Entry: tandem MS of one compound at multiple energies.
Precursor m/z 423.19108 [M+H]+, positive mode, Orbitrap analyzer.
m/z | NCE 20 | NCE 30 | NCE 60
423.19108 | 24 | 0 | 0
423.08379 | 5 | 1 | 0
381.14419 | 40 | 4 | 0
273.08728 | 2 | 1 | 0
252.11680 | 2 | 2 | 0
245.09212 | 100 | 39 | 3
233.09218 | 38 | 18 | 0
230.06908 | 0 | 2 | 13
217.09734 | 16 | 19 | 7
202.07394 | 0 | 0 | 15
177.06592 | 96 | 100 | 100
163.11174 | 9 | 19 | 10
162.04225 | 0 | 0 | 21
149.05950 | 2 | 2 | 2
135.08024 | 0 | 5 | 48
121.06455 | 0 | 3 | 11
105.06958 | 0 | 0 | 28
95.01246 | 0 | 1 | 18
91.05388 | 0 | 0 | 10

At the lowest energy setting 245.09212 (C13H13N2O3+) is the base peak; at the highest, 177.06592 (C9H9N2O2+) is.
1. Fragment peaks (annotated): 381.14419 C21H21N2O5+, 245.09212 C13H13N2O3+, 233.09218 C12H13N2O3+, 230.06908 C12H10N2O3+, 217.09734 C12H13N2O2+, 202.07394 C11H10N2O2+, 177.06592 C9H9N2O2+, 163.11174 C11H15O+
2. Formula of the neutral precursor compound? C24H26N2O5
3. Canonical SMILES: COc1ccc(NC(=O)c2ccco2)cc1NC(=O)COc1cc(C)ccc1C(C)C
